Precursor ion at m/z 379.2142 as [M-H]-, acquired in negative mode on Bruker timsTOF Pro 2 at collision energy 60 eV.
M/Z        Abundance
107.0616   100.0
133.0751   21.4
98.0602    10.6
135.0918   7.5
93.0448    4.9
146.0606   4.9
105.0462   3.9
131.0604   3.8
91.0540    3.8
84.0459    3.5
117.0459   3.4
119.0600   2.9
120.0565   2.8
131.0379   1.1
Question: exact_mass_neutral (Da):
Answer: 380.2212
Question: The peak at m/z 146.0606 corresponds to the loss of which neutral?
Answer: C13H19N3O
Question: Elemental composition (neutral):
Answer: C22H28N4O2
Question: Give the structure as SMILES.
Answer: CC1CCc2n[nH]cc2C1C(=O)NCc1ccccc1CN(C)C(=O)C1CC1
